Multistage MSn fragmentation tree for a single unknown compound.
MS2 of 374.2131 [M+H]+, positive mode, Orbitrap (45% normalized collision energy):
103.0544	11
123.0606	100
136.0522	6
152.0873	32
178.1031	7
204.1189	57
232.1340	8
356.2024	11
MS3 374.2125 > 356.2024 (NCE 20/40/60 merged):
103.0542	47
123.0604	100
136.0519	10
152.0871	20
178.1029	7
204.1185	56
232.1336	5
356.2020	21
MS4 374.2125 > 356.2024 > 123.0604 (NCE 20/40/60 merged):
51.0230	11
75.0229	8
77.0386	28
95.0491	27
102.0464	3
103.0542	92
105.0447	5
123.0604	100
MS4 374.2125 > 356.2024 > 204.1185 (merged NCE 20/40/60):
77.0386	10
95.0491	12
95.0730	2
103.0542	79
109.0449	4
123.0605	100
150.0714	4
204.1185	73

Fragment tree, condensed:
C22H29FNO3+ -(H2O)-> C22H27FNO2+ -(C14H19NO2)-> C8H8F+
C22H29FNO3+ -(H2O)-> C22H27FNO2+ -(C9H12O2)-> C13H15FN+
{"formula": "C22H28FNO3", "smiles": "COc1cccc(C(O)C2CCN(CCc3ccc(F)cc3)CC2)c1OC", "name": "Volinanserin"}
